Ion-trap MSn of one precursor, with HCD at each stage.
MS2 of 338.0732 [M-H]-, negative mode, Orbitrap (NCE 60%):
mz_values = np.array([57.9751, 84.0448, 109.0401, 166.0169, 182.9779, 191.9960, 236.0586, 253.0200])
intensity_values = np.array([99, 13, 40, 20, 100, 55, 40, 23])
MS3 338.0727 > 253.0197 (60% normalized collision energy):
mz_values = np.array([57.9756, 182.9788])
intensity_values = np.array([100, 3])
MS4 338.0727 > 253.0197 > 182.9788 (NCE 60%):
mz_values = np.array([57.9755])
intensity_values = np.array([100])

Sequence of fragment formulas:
C15H17ClN3O2S- -(C4H7NO)-> C11H10ClN2OS- -(C4H6O)-> C7H4ClN2S-
Formula	C15H18ClN3O2S
Smiles	CCCC(=O)Nc1ccc(Cl)c(NC(=S)NC(=O)C2CC2)c1
Name	N-{[5-(butanoylamino)-2-chlorophenyl]carbamothioyl}cyclopropanecarboxamide
